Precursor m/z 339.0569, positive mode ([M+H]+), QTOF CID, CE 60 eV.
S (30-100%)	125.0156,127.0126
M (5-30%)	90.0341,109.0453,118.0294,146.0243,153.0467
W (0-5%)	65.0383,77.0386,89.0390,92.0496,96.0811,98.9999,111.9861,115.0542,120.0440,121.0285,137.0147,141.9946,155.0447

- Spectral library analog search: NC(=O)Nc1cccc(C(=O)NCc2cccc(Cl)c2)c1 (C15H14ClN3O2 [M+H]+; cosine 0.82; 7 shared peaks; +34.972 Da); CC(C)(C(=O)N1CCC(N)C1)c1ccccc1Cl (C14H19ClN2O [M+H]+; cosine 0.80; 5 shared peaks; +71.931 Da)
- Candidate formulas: C22H11O2P (-0.1 ppm), C15H15ClN2O3S (+1.3 ppm), C12H22Cl2F2S2 (-3.5 ppm), C12H14Cl2F2N4O (-4.9 ppm); 122 CHNOPSFCl formulas within 10 ppm
- Give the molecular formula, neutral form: C15H15ClN2O3S
- MS2 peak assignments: 153.0467 C9H10Cl+, 125.0156 C7H6Cl+
- DBE: 9
- Groups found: carboxylic acid; amide; benzene ring; thiazole; aryl chloride
- Structure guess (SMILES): CC(C)(C(=O)NCc1nc(C(=O)O)cs1)c1ccc(Cl)cc1
